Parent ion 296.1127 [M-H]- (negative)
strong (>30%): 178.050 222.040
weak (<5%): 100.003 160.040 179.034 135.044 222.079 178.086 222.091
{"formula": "C14H19NO6", "precursor_ion": "C14H18NO6-", "smiles": "CC(C)(C)OC(=O)NC(Cc1ccc(O)c(O)c1)C(=O)O", "instrument": "Orbitrap ID-X", "collision_energy": "NCE 20"}
